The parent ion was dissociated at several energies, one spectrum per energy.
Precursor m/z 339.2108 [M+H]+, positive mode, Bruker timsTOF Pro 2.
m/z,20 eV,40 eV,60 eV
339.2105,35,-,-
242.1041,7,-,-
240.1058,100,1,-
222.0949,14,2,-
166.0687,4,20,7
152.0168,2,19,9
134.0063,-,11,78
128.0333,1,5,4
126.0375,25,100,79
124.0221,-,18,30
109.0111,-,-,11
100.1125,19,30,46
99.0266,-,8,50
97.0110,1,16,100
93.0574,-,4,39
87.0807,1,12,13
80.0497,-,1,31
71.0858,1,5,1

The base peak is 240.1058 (C12H18NO2S+) when the collision energy is low and 97.0110 (C5H5S+) when it is high.
{"fragments": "240.1058 C12H18NO2S+, 222.0949 C12H16NOS+, 166.0687 C9H12NS+, 152.0168 C7H6NOS+, 134.0063 C7H4NS+, 126.0375 C6H8NS+, 124.0221 C6H6NS+, 109.0111 C6H5S+", "formula": "C18H30N2O2S", "smiles": "CC1CCN(C(CNC(=O)C(C)(O)C(C)C)c2cccs2)CC1"}
